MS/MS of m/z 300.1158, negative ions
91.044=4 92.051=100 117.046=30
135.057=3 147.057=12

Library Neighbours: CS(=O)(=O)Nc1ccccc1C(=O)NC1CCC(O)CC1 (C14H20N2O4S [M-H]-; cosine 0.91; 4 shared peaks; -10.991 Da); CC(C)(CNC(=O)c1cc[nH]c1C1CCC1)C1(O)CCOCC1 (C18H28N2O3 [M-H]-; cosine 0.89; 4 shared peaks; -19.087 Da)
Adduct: [M-H]-
Formula: C16H16FN3O2
Precursor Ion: C16H15FN3O2-
Name: 4-(carbamoylamino)-N-[2-(4-fluorophenyl)ethyl]benzamide
Smiles: NC(=O)Nc1ccc(C(=O)NCCc2ccc(F)cc2)cc1
Instrument: Bruker timsTOF Pro 2
Collision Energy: 60 eV
Ccs: 178.5
